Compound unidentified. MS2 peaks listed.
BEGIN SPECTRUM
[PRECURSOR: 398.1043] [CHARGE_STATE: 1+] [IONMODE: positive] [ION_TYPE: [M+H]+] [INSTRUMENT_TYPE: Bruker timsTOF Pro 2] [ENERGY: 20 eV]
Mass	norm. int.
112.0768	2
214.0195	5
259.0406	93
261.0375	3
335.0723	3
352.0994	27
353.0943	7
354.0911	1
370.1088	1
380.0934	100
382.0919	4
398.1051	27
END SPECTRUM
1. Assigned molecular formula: C18H21Cl2N3O3
2. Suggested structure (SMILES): O=C1CCCCC(C(=O)NC2CCCN(c3ccc(Cl)cc3Cl)C2=O)N1
